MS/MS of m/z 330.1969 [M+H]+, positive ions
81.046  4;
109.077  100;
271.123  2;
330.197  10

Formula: C14H27N5O2S
Fragments: 109.077 C6H9N2+, 81.046 C4H5N2+
Smiles: CCN(C)S(=O)(=O)N1CCCN(Cc2cnn(CC)c2)CC1
Instrument: Bruker timsTOF Pro 2
Collision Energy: 20 eV
